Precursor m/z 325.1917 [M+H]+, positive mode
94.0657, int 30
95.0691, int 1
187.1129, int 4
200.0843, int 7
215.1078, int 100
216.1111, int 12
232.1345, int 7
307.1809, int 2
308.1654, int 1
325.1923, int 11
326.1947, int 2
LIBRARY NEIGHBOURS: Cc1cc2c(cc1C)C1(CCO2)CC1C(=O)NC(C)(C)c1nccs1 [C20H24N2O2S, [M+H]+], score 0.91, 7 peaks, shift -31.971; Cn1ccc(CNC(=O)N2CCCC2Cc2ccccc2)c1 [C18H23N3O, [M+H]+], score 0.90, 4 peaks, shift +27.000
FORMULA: C20H24N2O2
PRECURSOR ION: C20H25N2O2+
SMILES: [nH]1cccc1CCNC(=O)C1CC12CCOc1cc(C)c(C)cc12
INSTRUMENT: Bruker timsTOF Pro 2
COLLISION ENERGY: 20 eV
CCS: 170.8
